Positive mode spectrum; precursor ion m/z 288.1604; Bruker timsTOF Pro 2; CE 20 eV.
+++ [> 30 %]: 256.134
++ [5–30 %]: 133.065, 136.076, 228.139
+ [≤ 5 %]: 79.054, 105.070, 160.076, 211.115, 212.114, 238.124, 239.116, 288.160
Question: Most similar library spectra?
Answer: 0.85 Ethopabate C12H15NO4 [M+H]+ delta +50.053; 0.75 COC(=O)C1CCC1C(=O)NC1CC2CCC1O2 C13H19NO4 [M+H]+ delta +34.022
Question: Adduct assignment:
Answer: [M+H]+
Question: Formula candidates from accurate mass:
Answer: C14H22FNO4 (-0.6 ppm), C17H21NO3 (+3.4 ppm), C15H18FN5 (-5.2 ppm), C12H22ClN5O (+6.4 ppm), C12H21F4NO2 (+7.9 ppm); 17 CHNOPSFCl formulas within 10 ppm
Question: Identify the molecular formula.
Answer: C17H21NO3
Question: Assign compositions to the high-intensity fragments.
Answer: 256.134 C16H18NO2+, 238.124 C16H16NO+, 228.139 C15H18NO+, 136.076 C8H10NO+, 133.065 C9H9O+
Question: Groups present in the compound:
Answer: methoxy, benzene ring
Question: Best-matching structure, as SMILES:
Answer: COCCc1ccc(OCc2noc3c2CCCC3)cc1
